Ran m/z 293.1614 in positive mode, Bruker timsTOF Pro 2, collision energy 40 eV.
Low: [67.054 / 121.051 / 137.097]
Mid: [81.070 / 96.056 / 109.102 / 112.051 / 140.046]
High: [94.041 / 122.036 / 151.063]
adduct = [M+H]+
candidate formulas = C14H20N4O3 (+2.0 ppm), C12H22F2N4S (+2.7 ppm), C13H25ClN2O3 (-4.3 ppm), C14H23ClF2N2 (+8.0 ppm), C11H24N4O3S (-9.5 ppm); 14 CHNOPSFCl formulas within 10 ppm
formula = C14H20N4O3
fragments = 151.063 C6H7N4O+, 122.036 C5H4N3O+, 109.102 C8H13+, 96.056 C4H6N3+, 94.041 C4H4N3+
rdbe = 7
smiles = Nc1nccnc1C(=O)NCC(C(=O)O)C1CCCCC1
name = 3-[(3-aminopyrazin-2-yl)formamido]-2-cyclohexylpropanoic acid
